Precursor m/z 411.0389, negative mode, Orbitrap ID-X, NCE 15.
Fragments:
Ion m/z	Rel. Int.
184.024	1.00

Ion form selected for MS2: [M+Cl]-. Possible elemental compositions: C12H13F5N2O6 (+0.3 ppm), C18H14F2N2O3S (+0.5 ppm), C10H18F5O7P (-4.1 ppm); 90 CHNOPSFCl formulas within 5 ppm. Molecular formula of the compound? C18H14F2N2O3S. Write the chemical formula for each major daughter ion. 184.024 C8H7FNOS-. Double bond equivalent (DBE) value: 12. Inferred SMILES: O=C(CSC1CC(=O)N(c2ccc(F)cc2)C1=O)Nc1cccc(F)c1.
